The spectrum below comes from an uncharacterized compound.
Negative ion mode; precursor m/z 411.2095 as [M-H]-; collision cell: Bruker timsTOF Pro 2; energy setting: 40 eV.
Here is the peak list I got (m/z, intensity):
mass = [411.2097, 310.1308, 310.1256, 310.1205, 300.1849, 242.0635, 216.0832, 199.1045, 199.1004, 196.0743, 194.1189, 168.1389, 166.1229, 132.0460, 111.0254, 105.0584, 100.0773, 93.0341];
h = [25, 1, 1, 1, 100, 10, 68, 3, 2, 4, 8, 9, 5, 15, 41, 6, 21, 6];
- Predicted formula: C24H29FN2O3
- Deduced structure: CC(C)(C)C(=O)N1CCC(C(=O)Nc2cccc(COc3cccc(F)c3)c2)CC1
